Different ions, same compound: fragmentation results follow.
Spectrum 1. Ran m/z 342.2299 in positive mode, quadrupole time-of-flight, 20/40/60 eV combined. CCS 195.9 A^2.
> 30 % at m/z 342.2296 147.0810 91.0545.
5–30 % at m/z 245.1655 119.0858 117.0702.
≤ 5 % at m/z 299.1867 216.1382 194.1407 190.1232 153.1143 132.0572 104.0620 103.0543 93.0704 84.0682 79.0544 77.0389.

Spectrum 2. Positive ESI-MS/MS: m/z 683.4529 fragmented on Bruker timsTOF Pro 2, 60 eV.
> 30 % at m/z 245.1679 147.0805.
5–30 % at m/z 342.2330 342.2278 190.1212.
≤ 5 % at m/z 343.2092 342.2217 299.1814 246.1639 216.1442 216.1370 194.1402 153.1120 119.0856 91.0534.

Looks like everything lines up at 341.2226 from 342.2299 as [M+H]+, 341.2228 from 683.4529 as [2M+H]+ neutral.
Determine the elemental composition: C19H27N5O. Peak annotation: from the [M+H]+ precursor, 245.1655 C15H21N2O+, 147.0810 C10H11O+, 119.0858 C9H11+, 117.0702 C9H9+, 91.0545 C7H7+. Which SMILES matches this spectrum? CCc1nc(CN2CCN(C(=O)c3ccc(C(C)C)cc3)CC2)n[nH]1.
